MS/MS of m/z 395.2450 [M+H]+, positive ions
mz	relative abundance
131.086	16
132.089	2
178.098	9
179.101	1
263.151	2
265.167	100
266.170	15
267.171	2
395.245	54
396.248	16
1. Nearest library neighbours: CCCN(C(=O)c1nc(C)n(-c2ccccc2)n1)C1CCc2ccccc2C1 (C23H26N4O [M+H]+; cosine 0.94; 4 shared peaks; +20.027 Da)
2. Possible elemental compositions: C23H30N4O2 (+2.1 ppm), C15H31F5N4O2 (+2.6 ppm), C19H38O6S (-3.0 ppm), C19H26N10 (+9.0 ppm), C17H35FN4O3S (-9.3 ppm); 46 CHNOPSFCl formulas within 10 ppm
3. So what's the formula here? C23H30N4O2
4. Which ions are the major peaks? 265.167 C13H21N4O2+; 178.098 C9H12N3O+; 131.086 C10H11+
5. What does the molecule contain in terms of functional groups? amide; tertiary amine; benzene ring; piperidine; morpholine; pyrazole
6. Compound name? 4-{3-[1-(1,2,3,4-tetrahydronaphthalen-1-yl)piperidin-3-yl]-1H-pyrazole-4-carbonyl}morpholine
7. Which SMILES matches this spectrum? [nH]1cc(C(=O)N2CCOCC2)c(C2CCCN(C3CCCc4ccccc43)C2)n1
8. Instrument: Bruker timsTOF Pro 2
9. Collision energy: 20 eV
10. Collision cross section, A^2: 199.9
